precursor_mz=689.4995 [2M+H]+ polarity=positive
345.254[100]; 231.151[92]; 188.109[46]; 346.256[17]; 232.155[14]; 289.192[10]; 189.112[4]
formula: C21H32N2O2
precursor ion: C42H65N4O4+
fragments: 345.254 C21H33N2O2+; 289.192 C17H25N2O2+; 231.151 C14H19N2O+; 188.109 C12H14NO+
rdbe: 7
groups: lactam; secondary amine; benzene ring
smiles: CC1(C)CC(NCc2ccc(CN3CCCC3=O)cc2)CC(C)(C)O1
name: 1-[(4-{[(2,2,6,6-tetramethyloxan-4-yl)amino]methyl}phenyl)methyl]pyrrolidin-2-one
instrument: Bruker timsTOF Pro 2
collision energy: 20/40/60 eV combined
ccs: 261.7
